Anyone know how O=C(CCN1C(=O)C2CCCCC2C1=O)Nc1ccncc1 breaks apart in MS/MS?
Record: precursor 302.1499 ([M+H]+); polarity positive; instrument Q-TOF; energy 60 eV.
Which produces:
high (30-100%): 95.0610 [C5H7N2+]. mid (5-30%): 78.0342 [C5H4N+] / 81.0703 [C6H9+] / 96.0453 [C5H6NO+]. low (0-5%): 154.0870 [C8H12NO2+] / 108.0813 [C7H10N+] / 79.0543 [C6H7+] / 110.0970 [C7H12N+].
Ion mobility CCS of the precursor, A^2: 174.4
